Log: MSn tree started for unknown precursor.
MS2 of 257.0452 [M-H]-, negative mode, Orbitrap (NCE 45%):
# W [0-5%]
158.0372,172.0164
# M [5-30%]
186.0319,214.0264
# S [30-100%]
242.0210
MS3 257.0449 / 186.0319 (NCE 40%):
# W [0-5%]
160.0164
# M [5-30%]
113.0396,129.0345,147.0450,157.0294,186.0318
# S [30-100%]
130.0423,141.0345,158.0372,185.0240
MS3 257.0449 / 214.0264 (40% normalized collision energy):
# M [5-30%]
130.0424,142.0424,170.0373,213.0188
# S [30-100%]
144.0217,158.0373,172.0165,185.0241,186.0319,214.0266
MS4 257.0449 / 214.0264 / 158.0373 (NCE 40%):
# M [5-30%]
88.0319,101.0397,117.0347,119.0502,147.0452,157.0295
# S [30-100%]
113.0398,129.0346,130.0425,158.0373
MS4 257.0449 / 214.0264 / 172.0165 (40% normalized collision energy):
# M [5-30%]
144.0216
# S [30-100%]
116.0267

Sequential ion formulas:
C14H9O5-, minus C2H3O gives C12H6O4-, minus C2O2 gives C10H6O2-
C14H9O5-, minus C2H3O gives C12H6O4-, minus C2H2O gives C10H4O3-
FORMULA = C14H10O5
SMILES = COc1cc(O)cc2oc3cc(O)ccc3c(=O)c12
